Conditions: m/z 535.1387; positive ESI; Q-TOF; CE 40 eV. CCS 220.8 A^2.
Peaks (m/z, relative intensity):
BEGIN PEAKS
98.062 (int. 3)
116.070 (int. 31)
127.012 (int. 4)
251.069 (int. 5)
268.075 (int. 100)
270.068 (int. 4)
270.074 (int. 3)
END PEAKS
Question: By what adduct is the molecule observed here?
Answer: [2M+H]+
Question: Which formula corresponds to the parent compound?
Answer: C13H14ClNO3
Question: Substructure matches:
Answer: carboxylic acid; amide; benzene ring; pyrrolidine; aryl chloride
Question: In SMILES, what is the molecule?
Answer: O=C(O)C1CCN(C(=O)Cc2cccc(Cl)c2)C1
